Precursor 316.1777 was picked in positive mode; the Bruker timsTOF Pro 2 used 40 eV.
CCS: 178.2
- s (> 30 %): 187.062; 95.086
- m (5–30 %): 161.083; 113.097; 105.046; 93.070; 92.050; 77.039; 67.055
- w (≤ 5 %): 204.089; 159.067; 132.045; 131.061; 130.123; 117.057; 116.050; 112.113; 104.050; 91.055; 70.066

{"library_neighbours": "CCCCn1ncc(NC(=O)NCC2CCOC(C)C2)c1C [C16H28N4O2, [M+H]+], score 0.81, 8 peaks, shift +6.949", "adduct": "[M+H]+", "neutral_mass": "315.1695", "formula": "C16H21N5O2", "smiles": "CC1(CNC(=O)Nc2cnn(-c3ccccc3)n2)CCCCO1"}
